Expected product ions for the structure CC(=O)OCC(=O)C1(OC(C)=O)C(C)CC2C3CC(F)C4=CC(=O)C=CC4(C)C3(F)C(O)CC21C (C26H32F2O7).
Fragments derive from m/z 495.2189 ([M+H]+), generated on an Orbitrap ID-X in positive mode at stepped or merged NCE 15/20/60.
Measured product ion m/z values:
(43.0179,77)|(101.0232,100)|(105.0702,25)|(121.0650,85)|(135.0806,19)|(159.0809,34)|(161.0958,19)|(171.0811,31)|(259.1132,24)|(275.1434,37)|(277.1594,32)|(279.1388,68)|(289.1594,57)|(293.1536,19)|(297.1643,19)|(297.1677,19)|(299.1437,42)|(307.1701,29)|(317.1545,95)|(335.1654,43)
